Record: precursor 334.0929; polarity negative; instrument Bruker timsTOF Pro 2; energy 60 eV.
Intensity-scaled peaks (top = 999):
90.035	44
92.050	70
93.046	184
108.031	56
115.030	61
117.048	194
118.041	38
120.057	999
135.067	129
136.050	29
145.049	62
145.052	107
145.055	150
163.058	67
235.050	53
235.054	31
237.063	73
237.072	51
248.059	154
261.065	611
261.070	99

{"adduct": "[M-H]-", "formula": "C15H12F3N5O", "smiles": "n1oc(C2CCCc3[nH]nnc32)nc1-c1cccc(C(F)(F)F)c1", "name": "4-{3-[3-(trifluoromethyl)phenyl]-1,2,4-oxadiazol-5-yl}-4,5,6,7-tetrahydro-1H-1,2,3-benzotriazole"}
